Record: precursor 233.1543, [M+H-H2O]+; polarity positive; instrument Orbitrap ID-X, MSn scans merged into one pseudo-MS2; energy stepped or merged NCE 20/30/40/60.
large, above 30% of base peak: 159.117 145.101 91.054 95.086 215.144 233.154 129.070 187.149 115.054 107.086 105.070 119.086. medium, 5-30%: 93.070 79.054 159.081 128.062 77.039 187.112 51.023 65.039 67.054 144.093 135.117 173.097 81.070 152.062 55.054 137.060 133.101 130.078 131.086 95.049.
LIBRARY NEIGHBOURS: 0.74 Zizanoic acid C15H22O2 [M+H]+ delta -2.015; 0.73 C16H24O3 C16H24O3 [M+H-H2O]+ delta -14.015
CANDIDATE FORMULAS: C8H22N6OS (0.0 ppm), C12H23FO4 (-1.8 ppm), C15H22O3 (+2.8 ppm), C13H24F2S (+3.6 ppm)
FORMULA: C15H22O3
SMILES: C=CC(C)(O)CCC=C(C)C1CC=C(C)C(=O)O1
